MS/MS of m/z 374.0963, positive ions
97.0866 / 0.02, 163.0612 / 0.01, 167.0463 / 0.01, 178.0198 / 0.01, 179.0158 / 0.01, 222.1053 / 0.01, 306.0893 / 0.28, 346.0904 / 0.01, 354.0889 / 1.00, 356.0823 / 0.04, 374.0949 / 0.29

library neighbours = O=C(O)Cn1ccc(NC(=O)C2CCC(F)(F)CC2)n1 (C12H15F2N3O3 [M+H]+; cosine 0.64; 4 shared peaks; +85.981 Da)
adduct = [M+Na]+
formula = C13H19F2N3O4S
name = 1-{[4-(difluoromethyl)-1,3-dimethyl-1H-pyrazol-5-yl]sulfonyl}-3-methylpiperidine-2-carboxylic acid
smiles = Cc1nn(C)c(S(=O)(=O)N2CCCC(C)C2C(=O)O)c1C(F)F
instrument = Bruker timsTOF Pro 2
collision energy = stepped 20/40/60 eV
ccs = 174.0
